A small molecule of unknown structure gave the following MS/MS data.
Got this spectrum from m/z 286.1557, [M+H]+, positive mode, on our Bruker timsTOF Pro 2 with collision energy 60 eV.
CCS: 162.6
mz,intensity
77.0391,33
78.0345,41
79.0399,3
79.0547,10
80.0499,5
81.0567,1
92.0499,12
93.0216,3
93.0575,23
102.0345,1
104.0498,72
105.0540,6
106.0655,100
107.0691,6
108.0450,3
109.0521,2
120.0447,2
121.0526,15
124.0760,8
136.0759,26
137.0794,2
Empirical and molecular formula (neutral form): C16H19N3O2
Structural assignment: COc1cccc(CCNC(=O)CCc2ccncc2)n1
